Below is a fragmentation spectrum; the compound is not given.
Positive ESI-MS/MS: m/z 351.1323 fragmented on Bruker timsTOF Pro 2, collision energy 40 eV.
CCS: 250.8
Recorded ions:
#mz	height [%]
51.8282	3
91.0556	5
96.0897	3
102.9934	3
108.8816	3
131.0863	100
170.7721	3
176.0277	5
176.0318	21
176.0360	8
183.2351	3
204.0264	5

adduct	[M+H]+
formula	C18H17F3N2O2
groups	amide, benzene ring, pyridine, trifluoromethyl
smiles	O=C(Cn1cc(C(F)(F)F)ccc1=O)NC1CCCc2ccccc21
name	2-[2-oxo-5-(trifluoromethyl)-1,2-dihydropyridin-1-yl]-N-(1,2,3,4-tetrahydronaphthalen-1-yl)acetamide
